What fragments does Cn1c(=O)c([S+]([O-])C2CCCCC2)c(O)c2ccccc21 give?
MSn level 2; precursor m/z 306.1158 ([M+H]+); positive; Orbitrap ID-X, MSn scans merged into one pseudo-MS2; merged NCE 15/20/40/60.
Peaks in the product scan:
Ion m/z   Intensity label
178.0321  1000      C9H8NOS+
206.0276  625       C10H8NO2S+
150.0371  169
116.0494  143       C8H6N+
162.0549  110       C9H8NO2+
134.0599  104       C8H8NO+
117.0572  100       C8H7N+
106.0650  100
109.0105  95
306.1162  92        C16H20NO3S+
224.0382  82        C10H10NO3S+
91.0541   67
288.1059  53        C16H18NO2S+
137.0055  52
89.0385   45
65.0385   35
